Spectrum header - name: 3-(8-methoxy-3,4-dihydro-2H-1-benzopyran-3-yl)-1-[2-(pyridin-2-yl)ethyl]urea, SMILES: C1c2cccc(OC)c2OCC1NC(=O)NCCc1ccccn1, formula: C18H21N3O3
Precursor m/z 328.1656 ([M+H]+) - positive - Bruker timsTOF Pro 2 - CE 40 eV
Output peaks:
pk 78.0352 5 = C5H4N+
pk 94.0661 5 = C6H8N+
pk 106.0659 100 = C7H8N+
pk 123.0926 6 = C7H11N2+
pk 135.0813 2 = C9H11O+
pk 137.0603 3 = C8H9O2+
pk 149.0718 80 = C8H9N2O+
pk 163.0763 4 = C10H11O2+
